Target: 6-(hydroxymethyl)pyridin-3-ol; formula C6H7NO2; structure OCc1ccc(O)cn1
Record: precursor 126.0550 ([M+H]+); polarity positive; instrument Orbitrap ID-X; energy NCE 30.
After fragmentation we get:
dominant, over 30%:
108.044 [C6H6NO+]
intermediate, 5 to 30%:
53.038 80.049 [C5H6N+] 126.055 [C6H8NO2+]
